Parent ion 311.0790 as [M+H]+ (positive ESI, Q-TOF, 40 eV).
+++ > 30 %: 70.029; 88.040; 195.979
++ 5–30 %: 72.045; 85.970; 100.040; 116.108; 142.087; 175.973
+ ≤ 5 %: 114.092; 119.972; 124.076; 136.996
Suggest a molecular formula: C10H13F3N4O2S
Propose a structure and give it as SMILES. CCC1COCCN1C(=O)Nc1nnc(C(F)(F)F)s1
